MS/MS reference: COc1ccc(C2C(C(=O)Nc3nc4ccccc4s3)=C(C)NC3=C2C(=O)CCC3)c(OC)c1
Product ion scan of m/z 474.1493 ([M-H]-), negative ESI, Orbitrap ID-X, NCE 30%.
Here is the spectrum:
137.0604: 5, 149.0174: 100, 160.0763: 21
298.1445: 21, 336.0811: 20
